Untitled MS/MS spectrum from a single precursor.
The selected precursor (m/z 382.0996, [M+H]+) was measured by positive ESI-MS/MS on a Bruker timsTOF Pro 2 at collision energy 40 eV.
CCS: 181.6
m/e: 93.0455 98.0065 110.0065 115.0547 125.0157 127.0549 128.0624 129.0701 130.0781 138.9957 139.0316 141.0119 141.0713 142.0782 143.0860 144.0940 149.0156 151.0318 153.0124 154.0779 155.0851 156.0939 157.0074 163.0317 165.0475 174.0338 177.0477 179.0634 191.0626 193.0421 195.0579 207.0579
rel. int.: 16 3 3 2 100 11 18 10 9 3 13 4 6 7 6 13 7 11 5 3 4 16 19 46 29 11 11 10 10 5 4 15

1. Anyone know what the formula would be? C17H20ClN3O3S
2. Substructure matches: aniline nitrogen, sulfonamide, benzene ring, pyridine, aryl chloride
3. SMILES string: n1cccc(S(N)(=O)=O)c1NCC1(c2cccc(Cl)c2)CCOCC1
4. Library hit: 2-({[4-(3-chlorophenyl)oxan-4-yl]methyl}amino)pyridine-3-sulfonamide
